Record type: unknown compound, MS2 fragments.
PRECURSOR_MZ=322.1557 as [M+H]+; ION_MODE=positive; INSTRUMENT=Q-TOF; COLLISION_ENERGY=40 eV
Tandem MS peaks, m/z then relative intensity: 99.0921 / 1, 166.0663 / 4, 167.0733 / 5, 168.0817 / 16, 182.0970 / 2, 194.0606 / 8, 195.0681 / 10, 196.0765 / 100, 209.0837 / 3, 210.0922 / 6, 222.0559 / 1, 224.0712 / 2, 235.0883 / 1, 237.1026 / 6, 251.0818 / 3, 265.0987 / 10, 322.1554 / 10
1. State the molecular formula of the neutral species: C19H19N3O2
2. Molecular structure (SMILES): CN1CCN(C(=O)c2cc(-c3ccco3)nc3ccccc23)CC1
